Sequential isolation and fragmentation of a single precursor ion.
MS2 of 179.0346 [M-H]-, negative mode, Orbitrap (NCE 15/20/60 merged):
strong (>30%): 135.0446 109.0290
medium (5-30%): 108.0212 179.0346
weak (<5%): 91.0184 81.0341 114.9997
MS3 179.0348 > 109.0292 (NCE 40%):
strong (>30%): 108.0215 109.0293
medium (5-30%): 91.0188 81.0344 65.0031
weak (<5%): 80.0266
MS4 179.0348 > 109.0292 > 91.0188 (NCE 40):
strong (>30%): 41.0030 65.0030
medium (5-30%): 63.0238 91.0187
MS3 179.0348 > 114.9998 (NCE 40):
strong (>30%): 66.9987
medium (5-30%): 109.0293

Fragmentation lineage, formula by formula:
C9H7O4- -(C3H2O2)-> C6H5O2- -(H2O)-> C6H3O-
Question: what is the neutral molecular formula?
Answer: C9H8O4
Question: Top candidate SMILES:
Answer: O=C(O)C1COc2ccccc2O1
